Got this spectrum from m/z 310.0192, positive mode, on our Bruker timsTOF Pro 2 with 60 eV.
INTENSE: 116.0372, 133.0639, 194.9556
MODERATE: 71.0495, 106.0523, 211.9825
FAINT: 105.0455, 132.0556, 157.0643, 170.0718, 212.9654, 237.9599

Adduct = [M+H]+
Formula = C12H12BrN3O2
Precursor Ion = C12H13BrN3O2+
Smiles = O=C(Nc1cc(Br)c2cc[nH]c2n1)C1CCCO1
